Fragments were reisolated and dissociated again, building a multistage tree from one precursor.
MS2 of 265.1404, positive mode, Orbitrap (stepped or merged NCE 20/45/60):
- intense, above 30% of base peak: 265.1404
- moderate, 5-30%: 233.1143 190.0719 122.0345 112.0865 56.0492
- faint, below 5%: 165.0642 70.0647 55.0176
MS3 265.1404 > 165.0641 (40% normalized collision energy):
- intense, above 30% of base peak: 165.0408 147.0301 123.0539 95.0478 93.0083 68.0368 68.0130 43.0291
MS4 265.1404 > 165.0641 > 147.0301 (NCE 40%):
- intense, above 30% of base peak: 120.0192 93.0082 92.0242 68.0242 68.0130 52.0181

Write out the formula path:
C11H17N6O2+ -(C5H10NO)-> C6H7N5O+ -(H4N)-> C6H3N4O+
Question: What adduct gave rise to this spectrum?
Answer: [M+H]+
Question: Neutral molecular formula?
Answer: C11H16N6O2
Question: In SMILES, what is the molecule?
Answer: COCc1cc(=O)n2[nH]c(N3CCNCC3)nc2n1
